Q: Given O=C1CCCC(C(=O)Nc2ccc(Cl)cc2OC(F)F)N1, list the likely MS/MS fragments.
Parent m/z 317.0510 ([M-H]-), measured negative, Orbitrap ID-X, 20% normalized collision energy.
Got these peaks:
{"msms": [[317.050,100,"C13H12ClF2N2O3-"],[267.054,71,"C12H12ClN2O3-"],[151.990,54,"C7H3ClNO-"],[167.985,23,"C7H3ClNO2-"],[277.038,6,"C13H10ClN2O3-"],[249.043,6,"C12H10ClN2O2-"],[144.046,3],[96.045,3,"C5H6NO-"],[124.040,2,"C6H6NO2-"]]}
